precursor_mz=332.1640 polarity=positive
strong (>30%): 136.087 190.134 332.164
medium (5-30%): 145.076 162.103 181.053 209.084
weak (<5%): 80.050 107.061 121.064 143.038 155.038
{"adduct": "[M+H]+", "candidate_formulas": "C17H22ClN5 (+1.1 ppm), C22H21NO2 (-1.5 ppm), C17H24F3NS (-4.3 ppm), C16H26ClNO4 (+5.1 ppm); 44 CHNOPSFCl formulas within 10 ppm", "formula": "C17H22ClN5", "precursor_ion": "C17H23ClN5+", "fragments": "209.084 C11H14ClN2+, 190.134 C11H16N3+, 181.053 C9H10ClN2+, 162.103 C9H12N3+, 136.087 C7H10N3+", "smiles": "CCc1cc(N2CCC(Nc3nccc(C)c3Cl)CC2)ncn1", "instrument": "Bruker timsTOF Pro 2", "collision_energy": "20/40/60 eV combined", "ccs": "279.9"}
